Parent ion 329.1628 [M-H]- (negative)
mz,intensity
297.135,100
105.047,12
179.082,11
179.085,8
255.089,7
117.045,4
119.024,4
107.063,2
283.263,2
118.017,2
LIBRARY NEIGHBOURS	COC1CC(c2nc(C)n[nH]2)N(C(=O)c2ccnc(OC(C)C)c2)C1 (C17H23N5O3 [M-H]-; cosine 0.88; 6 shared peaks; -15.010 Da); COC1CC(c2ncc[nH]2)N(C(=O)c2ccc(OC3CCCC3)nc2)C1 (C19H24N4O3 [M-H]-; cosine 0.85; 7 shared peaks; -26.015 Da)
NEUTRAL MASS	330.1692
CANDIDATE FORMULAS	C10H28ClN6O2P (+0.3 ppm), C14H29ClF2N2S (-2.2 ppm), C17H22N4O3 (+2.7 ppm); 38 CHNOPSFCl formulas within 10 ppm
FORMULA	C17H22N4O3
SMILES	COC1CC(c2ncc[nH]2)N(C(=O)c2ccc(OC(C)C)nc2)C1
NAME	5-[(4R)-2-(1H-imidazol-2-yl)-4-methoxypyrrolidine-1-carbonyl]-2-(propan-2-yloxy)pyridine
INSTRUMENT	Bruker timsTOF Pro 2
COLLISION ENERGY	20/40/60 eV combined
CCS	186.4
